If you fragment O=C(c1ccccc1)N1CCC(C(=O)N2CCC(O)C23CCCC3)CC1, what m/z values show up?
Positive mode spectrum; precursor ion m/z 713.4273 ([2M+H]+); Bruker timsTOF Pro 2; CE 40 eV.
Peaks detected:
strong (>30%): 357.2164
medium (5-30%): 339.2070
weak (<5%): 216.1002
Ion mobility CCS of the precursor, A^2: 275.8
